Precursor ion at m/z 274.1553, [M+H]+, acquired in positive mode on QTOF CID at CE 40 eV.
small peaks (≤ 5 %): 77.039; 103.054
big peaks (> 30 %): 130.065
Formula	C15H19N3O2
Fragments	130.065 C9H8N+
Groups	amide, tertiary amine, benzene ring, indole, morpholine
Smiles	CC1OCCN(Cc2cccc3cc[nH]c23)C1C(N)=O
Name	(2R,3S)-4-[(1H-indol-7-yl)methyl]-2-methylmorpholine-3-carboxamide
